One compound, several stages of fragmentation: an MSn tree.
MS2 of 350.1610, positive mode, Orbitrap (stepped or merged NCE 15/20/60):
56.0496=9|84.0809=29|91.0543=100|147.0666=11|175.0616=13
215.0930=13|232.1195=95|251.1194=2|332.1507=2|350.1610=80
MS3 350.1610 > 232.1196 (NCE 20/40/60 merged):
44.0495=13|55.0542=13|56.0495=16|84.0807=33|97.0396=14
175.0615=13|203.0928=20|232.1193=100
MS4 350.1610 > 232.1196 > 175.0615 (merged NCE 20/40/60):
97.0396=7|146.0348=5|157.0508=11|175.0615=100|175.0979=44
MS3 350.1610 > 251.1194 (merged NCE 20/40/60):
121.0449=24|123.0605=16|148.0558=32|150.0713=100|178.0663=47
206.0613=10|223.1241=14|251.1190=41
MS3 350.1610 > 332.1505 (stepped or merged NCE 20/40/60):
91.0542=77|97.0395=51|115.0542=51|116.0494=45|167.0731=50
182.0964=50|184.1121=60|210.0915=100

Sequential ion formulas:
C19H20N5O2+ -(C8H6O)-> C11H14N5O+ -(C3H7N)-> C8H7N4O+
C19H20N5O2+ -(H2O)-> C19H18N5O+
Ion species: [M+H]+. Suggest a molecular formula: C19H19N5O2. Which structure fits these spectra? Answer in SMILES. O=C(Cc1ccccc1)N1CCCC(c2nc(-c3cnccn3)no2)C1.
